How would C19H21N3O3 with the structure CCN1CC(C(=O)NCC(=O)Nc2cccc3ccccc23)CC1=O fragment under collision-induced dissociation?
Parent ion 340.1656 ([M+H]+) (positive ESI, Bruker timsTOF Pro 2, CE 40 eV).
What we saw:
**+ (<5%)** 127.055 [C10H7+] / 184.077 [C12H10NO+]
**++ (5-30%)** 84.045 [C4H6NO+] / 112.040 [C5H6NO2+] / 156.081 [C11H10N+]
**+++ (>30%)** 112.076 [C6H10NO+] / 140.071 [C7H10NO2+] / 144.082 [C10H10N+] / 169.098 [C8H13N2O2+]
Ion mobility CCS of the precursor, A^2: 182.4
